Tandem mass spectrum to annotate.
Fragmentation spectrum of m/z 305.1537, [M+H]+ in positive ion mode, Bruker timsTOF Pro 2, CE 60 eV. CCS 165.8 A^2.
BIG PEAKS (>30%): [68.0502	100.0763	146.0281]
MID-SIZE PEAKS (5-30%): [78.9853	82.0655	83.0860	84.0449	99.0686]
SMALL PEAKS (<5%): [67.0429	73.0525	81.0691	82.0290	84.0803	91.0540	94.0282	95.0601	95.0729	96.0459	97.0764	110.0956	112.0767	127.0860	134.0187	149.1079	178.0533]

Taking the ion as [M+H]+, the neutral mass is 305.1537 - 1.0073 = 304.1464 Da.
29 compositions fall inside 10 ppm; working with C13H24N2O4S (+2.5 ppm; RDBE 3).
Main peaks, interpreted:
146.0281 C5H8NO2S+, loss of C8H17NO2
100.0763 C5H10NO+, loss of C8H15NO3S
84.0449 C4H6NO+, loss of C9H19NO3S
82.0655 C5H8N+, loss of C8H17NO4S
68.0502 C4H6N+, loss of C9H19NO4S
Annotation: COC1CC(C(=O)N2CCCC2(C)C)N(S(C)(=O)=O)C1, C13H24N2O4S
